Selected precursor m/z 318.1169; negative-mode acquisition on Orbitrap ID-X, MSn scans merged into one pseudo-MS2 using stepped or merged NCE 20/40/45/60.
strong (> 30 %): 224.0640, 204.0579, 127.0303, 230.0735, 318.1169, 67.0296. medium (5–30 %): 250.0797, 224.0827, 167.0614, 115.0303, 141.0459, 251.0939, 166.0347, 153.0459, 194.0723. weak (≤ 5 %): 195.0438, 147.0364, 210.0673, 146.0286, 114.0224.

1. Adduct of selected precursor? [M-H]-
2. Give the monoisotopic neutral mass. 319.1245
3. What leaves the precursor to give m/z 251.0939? CH3F2N
4. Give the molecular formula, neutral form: C15H15F2N5O
5. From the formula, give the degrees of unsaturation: 10
6. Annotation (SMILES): c1ccn(CCN(C)C(=O)c2cccc3[nH]c(C(F)F)nc23)n1
